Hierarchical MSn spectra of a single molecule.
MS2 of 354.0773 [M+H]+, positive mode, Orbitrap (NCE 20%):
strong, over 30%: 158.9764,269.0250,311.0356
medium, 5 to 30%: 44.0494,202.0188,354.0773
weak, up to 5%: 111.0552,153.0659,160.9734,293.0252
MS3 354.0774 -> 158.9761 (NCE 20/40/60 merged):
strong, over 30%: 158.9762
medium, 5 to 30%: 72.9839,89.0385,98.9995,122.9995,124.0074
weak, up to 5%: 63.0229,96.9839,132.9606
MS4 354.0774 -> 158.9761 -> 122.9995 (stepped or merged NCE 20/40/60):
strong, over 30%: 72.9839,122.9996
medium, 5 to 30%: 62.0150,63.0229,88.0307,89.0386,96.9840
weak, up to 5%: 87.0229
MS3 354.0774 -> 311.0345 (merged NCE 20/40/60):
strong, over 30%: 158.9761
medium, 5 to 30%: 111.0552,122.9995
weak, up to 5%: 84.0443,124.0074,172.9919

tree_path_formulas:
C16H18Cl2N3O2+ -(C9H13N3O2)-> C7H5Cl2+ -(ClH)-> C7H4Cl+
C16H18Cl2N3O2+ -(C2H5N)-> C14H13Cl2N2O2+
FORMULA	C16H17Cl2N3O2
NAME	3-amino-N-{1-[(3,4-dichlorophenyl)methyl]-6-oxo-1,6-dihydropyridin-3-yl}butanamide
SMILES	CC(N)CC(=O)Nc1ccc(=O)n(Cc2ccc(Cl)c(Cl)c2)c1
